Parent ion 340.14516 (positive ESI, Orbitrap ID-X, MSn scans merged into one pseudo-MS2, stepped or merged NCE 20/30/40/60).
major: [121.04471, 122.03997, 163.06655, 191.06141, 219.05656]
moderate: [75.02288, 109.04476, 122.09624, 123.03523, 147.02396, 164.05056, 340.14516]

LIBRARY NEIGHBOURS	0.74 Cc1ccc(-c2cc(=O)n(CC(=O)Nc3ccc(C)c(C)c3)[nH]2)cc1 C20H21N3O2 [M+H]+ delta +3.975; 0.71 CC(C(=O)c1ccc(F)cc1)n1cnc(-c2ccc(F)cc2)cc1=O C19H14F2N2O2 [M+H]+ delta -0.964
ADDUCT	[M+H]+
CANDIDATE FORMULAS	C19H18FN3O2 (-1.2 ppm), C13H26ClN3O3S (-1.3 ppm), C12H23F5NO2P (-2.3 ppm), C16H19F2N3O3 (-4.6 ppm); 27 CHNOPSFCl formulas within 5 ppm
FORMULA	C19H18FN3O2
RDBE	12
GROUPS	amide, benzene ring, pyrazole, aryl fluoride
SMILES	Cc1ccc(C)c(NC(=O)Cn2[nH]c(-c3ccc(F)cc3)cc2=O)c1
NAME	N-(2,5-DIMETHYLPHENYL)-2-[3-(4-FLUOROPHENYL)-5-OXO-2,5-DIHYDRO-1H-PYRAZOL-1-YL]ACETAMIDE
